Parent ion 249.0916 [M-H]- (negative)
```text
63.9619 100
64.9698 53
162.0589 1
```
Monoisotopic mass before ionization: 250.0987
MolecularFormula: C9H18N2O4S
Annotated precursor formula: C9H17N2O4S-
Peak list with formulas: 64.9698 HO2S-; 63.9619 O2S-
Suggested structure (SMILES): N(C)(CC(=O)O)S(=O)(=O)N1CCCCC1C
Instrument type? Orbitrap ID-X
Collision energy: 60% (normalized)
